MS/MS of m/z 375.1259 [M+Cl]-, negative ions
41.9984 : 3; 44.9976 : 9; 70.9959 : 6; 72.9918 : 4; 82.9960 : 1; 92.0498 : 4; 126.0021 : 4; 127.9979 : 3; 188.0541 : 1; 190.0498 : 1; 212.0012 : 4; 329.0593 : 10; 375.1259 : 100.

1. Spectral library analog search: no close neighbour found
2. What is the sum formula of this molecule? C15H24N4O3S
3. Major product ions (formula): 126.0021 C5H4NOS-; 92.0498 C6H6N-; 41.9984 CNO-
4. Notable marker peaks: 41.9984 = cyanate
5. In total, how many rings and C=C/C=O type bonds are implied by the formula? 6
6. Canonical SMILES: CN(C)S(=O)(=O)N1CCC(CNC(=O)Nc2ccccc2)CC1
7. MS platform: Orbitrap ID-X, MSn scans merged into one pseudo-MS2
8. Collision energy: merged NCE 15/20/40/60
